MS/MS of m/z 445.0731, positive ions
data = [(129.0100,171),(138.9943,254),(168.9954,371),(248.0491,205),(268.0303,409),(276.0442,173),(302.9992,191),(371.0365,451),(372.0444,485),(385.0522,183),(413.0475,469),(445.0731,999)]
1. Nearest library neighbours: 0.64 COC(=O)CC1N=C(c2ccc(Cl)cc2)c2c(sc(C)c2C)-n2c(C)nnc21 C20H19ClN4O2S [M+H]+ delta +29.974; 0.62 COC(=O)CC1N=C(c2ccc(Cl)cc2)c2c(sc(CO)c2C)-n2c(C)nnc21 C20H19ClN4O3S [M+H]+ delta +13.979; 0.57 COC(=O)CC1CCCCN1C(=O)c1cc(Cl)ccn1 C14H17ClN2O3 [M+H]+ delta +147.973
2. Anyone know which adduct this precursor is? [M+H]+
3. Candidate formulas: C20H17ClN4O4S (-0.2 ppm), C20H23Cl2O5P (-0.4 ppm), C11H18F5N4O5PS (+0.6 ppm), C15H17ClF4N4O3S (+2.8 ppm); 186 CHNOPSFCl formulas within 5 ppm
4. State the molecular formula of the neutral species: C20H17ClN4O4S
5. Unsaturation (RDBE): 14
6. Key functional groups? carboxylic acid; ester; methoxy; benzene ring; thiophene; aryl chloride
7. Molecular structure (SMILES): COC(=O)CC1N=C(c2ccc(Cl)cc2)c2c(sc(C(=O)O)c2C)-n2c(C)nnc21
8. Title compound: PROTAC BET-binding moiety 2
9. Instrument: Orbitrap ID-X, MSn scans merged into one pseudo-MS2
10. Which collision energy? stepped or merged NCE 20/30/40/60
